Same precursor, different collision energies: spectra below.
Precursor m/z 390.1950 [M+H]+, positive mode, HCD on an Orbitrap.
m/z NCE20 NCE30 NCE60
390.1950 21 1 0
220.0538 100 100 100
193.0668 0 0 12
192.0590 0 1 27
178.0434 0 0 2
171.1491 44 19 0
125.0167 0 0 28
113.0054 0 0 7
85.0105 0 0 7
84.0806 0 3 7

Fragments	220.0538 C10H10N3OS+; 193.0668 C9H11N3S+; 192.0590 C9H10N3S+; 171.1491 C9H19N2O+; 125.0167 C5H5N2S+
Formula	C19H27N5O2S
Smiles	Cc1nc(-c2ccn(C)n2)sc1CC(=O)N1CCC(N2CCOCC2)CC1
